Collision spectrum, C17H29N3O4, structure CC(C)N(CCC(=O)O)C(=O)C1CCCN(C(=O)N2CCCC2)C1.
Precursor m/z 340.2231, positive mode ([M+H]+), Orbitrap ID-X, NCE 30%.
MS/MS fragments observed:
72.0804;0.17 (C4H10N+)
84.0804;0.03 (C5H10N+)
98.0597;0.12 (C5H8NO+)
114.0909;0.08 (C6H12NO+)
155.0810;0.02 (C7H11N2O2+)
181.1333;0.06 (C10H17N2O+)
197.1284;0.18 (C10H17N2O2+)
209.1284;1.00 (C11H17N2O2+)
227.1391;0.03 (C11H19N2O3+)
269.1501;0.12 (C13H21N2O4+)
